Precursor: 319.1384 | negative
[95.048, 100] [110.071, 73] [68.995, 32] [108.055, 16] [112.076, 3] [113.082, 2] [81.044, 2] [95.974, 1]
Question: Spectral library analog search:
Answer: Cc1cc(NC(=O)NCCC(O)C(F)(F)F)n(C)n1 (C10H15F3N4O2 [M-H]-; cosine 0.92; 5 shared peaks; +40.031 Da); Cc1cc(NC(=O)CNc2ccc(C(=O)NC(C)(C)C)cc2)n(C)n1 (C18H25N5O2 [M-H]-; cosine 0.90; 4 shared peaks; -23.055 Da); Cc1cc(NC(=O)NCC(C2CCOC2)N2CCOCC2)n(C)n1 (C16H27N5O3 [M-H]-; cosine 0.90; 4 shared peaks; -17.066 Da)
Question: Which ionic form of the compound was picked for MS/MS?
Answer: [M-H]-
Question: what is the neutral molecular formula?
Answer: C13H19F3N4O2
Question: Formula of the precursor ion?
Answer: C13H18F3N4O2-
Question: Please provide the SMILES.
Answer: Cc1cc(NC(=O)N2CCCC(O)(C(F)(F)F)CC2)n(C)n1
Question: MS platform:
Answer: Bruker timsTOF Pro 2
Question: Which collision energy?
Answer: 60 eV
Question: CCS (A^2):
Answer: 188.2
